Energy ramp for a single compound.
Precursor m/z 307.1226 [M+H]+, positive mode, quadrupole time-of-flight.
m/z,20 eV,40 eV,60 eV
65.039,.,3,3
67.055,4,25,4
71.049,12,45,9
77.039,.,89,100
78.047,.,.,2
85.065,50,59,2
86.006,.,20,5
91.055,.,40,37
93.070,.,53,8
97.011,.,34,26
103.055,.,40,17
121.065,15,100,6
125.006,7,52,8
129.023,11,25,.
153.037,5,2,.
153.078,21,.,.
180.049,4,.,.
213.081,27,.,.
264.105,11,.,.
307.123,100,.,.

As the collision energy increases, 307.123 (C14H19N4O2S+) gives way to 77.039 (C6H5+) as the dominant ion.
{"fragments": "213.081 C8H13N4OS+; 153.078 C6H9N4O+; 129.023 C3H5N4S+; 121.065 C8H9O+; 103.055 C8H7+; 93.070 C7H9+; 91.055 C7H7+; 85.065 C5H9O+", "formula": "C14H18N4O2S", "smiles": "c1ccc(OCCSc2nnnn2CC2CCCO2)cc1", "name": "1-[(oxolan-2-yl)methyl]-5-[(2-phenoxyethyl)sulfanyl]-1H-1,2,3,4-tetrazole"}
